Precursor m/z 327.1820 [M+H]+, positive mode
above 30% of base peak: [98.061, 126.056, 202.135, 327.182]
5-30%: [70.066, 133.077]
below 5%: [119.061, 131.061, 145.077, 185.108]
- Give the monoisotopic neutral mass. 326.1743
- Possible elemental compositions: C18H22N4O2 (+1.4 ppm), C15H23FN4O3 (-2.1 ppm), C10H26N6O4S (+3.4 ppm), C11H19FN10O (+6.1 ppm), C16H32Cl2O2 (-9.8 ppm); 34 CHNOPSFCl formulas within 10 ppm
- Write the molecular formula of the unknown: C18H22N4O2
- Best-matching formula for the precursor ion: C18H23N4O2+
- Anyone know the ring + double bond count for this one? 10
- Structure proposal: O=C1CCCN1CC(=O)N1CCCC(c2c[nH]c3ncccc23)C1
- MS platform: Bruker timsTOF Pro 2
- Collision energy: stepped 20/40/60 eV
- CCS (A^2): 170.2
